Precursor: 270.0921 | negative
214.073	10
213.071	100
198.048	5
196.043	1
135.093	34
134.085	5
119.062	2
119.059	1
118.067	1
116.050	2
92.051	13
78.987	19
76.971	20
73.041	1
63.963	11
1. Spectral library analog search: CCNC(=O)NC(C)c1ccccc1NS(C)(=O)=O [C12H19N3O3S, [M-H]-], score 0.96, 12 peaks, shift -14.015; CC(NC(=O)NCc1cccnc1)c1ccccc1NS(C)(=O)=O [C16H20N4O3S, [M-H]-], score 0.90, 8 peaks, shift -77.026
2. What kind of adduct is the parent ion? [M-H]-
3. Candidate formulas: C11H17N3O3S (+1.2 ppm), C9H19F2N3S2 (+2.0 ppm), C7H16F2N5O2P (-5.9 ppm); 28 CHNOPSFCl formulas within 10 ppm
4. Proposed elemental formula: C11H17N3O3S
5. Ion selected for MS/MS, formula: C11H16N3O3S-
6. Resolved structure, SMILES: CNC(=O)NC(C)c1ccccc1NS(C)(=O)=O
7. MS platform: Bruker timsTOF Pro 2
8. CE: 40 eV
9. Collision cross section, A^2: 160.1
